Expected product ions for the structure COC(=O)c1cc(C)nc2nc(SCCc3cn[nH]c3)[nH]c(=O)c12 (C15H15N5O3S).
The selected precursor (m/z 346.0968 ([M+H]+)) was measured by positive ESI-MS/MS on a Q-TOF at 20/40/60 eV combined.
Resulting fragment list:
major [> 30 %]: [95.061 [C5H7N2+]; 346.097 [C15H16N5O3S+]]
moderate [5–30 %]: [220.018 [C9H6N3O2S+]; 314.071 [C14H12N5O2S+]; 252.044 [C10H10N3O3S+]]
minor [≤ 5 %]: [202.007 [C9H4N3OS+]]
CCS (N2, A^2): 175.5
